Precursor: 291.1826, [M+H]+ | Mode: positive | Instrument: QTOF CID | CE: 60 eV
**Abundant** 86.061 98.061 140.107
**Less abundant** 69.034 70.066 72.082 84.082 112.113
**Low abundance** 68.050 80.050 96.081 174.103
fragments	140.107 C8H14NO+, 112.113 C7H14N+, 98.061 C5H8NO+, 86.061 C4H8NO+, 84.082 C5H10N+, 72.082 C4H10N+, 70.066 C4H8N+, 69.034 C4H5O+
formula	C15H22N4O2
rdbe	7
smiles	CC(C)C(C(=O)Nc1cc(C2CC2)n[nH]1)N1CCCC1=O
